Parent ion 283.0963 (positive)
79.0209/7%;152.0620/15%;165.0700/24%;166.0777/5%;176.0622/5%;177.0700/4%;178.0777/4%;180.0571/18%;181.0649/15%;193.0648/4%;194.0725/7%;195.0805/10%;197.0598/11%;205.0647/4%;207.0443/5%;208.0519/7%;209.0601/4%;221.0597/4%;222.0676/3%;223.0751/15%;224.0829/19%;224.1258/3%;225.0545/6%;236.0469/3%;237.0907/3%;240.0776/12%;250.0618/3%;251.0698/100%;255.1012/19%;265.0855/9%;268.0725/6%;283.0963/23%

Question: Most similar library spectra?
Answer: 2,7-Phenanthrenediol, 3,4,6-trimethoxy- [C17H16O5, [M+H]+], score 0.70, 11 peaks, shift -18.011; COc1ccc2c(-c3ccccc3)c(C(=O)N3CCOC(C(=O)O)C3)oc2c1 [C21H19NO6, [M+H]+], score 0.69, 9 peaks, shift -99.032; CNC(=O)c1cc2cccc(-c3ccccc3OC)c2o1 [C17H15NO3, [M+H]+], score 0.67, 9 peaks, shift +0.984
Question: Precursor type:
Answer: [M+H-H2O]+
Question: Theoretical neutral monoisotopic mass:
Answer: 300.0998
Question: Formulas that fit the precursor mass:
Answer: C15H18F2O2S (+0.1 ppm), C17H16O5 (-0.6 ppm), C9H18ClFN4O4 (-1.6 ppm), C10H19ClF2N4S (+3.0 ppm), C10H22ClN2O4P (-3.3 ppm); 24 CHNOPSFCl formulas within 5 ppm
Question: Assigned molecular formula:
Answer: C17H16O5
Question: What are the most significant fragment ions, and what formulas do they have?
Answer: 255.1012 C16H15O3+; 251.0698 C16H11O3+; 240.0776 C15H12O3+; 224.0829 C15H12O2+; 223.0751 C15H11O2+
Question: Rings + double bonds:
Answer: 10
Question: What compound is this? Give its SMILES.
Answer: COc1cccc(C(O)C2OC(=O)c3ccccc32)c1OC
Question: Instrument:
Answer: Orbitrap ID-X
Question: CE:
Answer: merged NCE 20/30/60
